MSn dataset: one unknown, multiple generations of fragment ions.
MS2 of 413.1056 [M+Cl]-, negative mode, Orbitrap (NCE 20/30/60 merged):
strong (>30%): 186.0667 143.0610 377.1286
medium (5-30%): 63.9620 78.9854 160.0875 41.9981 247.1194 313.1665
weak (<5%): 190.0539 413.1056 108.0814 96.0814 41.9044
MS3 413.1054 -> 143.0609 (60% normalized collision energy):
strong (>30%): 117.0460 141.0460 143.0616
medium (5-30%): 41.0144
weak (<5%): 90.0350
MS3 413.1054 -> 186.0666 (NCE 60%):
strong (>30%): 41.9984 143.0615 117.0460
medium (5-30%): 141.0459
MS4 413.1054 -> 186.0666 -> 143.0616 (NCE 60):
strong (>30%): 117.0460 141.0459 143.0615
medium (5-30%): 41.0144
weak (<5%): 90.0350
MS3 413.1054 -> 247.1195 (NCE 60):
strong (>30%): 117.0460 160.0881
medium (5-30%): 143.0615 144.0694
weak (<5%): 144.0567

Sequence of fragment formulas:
C17H22ClN4O4S- -(C7H14ClNO3S)-> C10H8N3O- -(CHNO)-> C9H7N2-
C17H22ClN4O4S- -(C5H7ClO2S)-> C12H15N4O2-
- Which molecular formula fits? C17H22N4O4S
- Structure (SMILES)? C1N(C(=O)NC(C)c2nc3ccccc3[nH]2)CCOC12CCS(=O)(=O)C2
